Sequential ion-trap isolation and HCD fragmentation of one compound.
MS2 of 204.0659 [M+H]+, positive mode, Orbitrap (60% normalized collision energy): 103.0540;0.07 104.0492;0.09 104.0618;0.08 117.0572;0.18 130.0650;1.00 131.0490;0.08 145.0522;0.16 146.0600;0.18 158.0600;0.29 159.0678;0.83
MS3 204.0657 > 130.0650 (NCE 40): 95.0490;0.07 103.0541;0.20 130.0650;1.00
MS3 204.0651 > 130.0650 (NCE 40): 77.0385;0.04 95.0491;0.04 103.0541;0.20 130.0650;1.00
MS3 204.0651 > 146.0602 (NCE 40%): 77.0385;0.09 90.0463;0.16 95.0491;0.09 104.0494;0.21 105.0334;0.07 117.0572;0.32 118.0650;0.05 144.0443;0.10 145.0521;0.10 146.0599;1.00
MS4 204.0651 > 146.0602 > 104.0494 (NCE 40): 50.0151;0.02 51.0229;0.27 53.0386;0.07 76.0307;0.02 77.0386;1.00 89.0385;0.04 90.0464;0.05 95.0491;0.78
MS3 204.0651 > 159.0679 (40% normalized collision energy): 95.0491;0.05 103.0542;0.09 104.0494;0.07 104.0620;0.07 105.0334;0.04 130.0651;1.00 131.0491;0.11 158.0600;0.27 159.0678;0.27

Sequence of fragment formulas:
C11H10NO3+ -(C2H2O3)-> C9H8N+
C11H10NO3+ -(C2H2O3)-> C9H8N+
C11H10NO3+ -(C2H2O2)-> C9H8NO+ -(C2H2O)-> C7H6N+
C11H10NO3+ -(CHO2)-> C10H9NO+
- Elemental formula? C11H9NO3
- Compound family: Quinolines and derivatives
- Canonical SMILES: O=C(O)Cn1ccc(=O)c2ccccc21
